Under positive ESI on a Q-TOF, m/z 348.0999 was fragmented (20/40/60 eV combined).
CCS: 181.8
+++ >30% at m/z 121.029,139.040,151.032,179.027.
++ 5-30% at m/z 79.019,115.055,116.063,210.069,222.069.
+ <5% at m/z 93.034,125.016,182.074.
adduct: [M+H]+
precursor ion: C18H19ClNO4+
formula: C18H18ClNO4
smiles: Cc1oc(CN(C)C(=O)C2(c3cccc(Cl)c3)CC2)cc1C(=O)O
